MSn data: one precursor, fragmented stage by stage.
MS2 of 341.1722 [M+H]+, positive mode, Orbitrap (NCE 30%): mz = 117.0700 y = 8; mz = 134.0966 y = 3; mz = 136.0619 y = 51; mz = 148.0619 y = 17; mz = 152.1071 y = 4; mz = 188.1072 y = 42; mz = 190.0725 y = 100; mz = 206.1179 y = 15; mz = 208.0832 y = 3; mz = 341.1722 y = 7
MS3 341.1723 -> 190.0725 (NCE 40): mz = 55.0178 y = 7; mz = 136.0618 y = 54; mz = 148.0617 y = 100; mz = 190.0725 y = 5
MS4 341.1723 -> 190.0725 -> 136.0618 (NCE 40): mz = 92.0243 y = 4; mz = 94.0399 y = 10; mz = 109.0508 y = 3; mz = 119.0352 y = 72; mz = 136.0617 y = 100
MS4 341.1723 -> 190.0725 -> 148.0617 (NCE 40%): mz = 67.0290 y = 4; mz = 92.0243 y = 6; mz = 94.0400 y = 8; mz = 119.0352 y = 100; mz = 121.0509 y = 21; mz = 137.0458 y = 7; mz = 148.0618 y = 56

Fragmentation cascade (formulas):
C17H21N6O2+ -(C9H13NO)-> C8H8N5O+ -(C3H2O)-> C5H6N5+
C17H21N6O2+ -(C9H13NO)-> C8H8N5O+ -(C2H2O)-> C6H6N5+
From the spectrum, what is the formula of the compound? C17H20N6O2
Structure, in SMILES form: O=C(CCNc1ncnc2nc[nH]c12)NC(CO)Cc1ccccc1
Title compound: N-(1-hydroxy-3-phenylpropan-2-yl)-3-(9H-purin-6-ylamino)propanamide
